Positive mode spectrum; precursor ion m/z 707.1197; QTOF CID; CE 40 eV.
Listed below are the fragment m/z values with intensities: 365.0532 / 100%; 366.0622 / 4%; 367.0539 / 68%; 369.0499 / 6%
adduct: [2M+Na]+
neutral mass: 342.0650
formula: C14H16Cl2N4O2
